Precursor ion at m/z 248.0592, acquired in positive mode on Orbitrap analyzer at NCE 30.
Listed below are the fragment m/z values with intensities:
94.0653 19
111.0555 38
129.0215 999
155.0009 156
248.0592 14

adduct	[M+H]+
candidate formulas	C8H11FN3O3P (-1.1 ppm), C12H10ClN3O (+2.8 ppm), C11H10N3O2P (+3.5 ppm); 12 CHNOPSFCl formulas within 5 ppm
formula	C12H10ClN3O
smiles	O=C(Nc1ccccc1)Nc1ccnc(Cl)c1
name	Forchlorfenuron
